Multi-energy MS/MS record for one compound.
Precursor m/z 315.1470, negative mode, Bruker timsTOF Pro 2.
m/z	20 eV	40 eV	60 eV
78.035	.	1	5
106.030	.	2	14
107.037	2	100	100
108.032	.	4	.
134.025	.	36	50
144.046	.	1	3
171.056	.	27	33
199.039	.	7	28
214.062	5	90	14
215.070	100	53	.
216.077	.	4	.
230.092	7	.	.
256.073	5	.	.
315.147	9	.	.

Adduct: [M-H]-
Formula: C16H20N4O3
Smiles: CC(C)NC(=O)COc1ccc(NC(=O)c2cnn(C)c2)cc1
Name: 1-methyl-N-(4-{[(propan-2-yl)carbamoyl]methoxy}phenyl)-1H-pyrazole-4-carboxamide
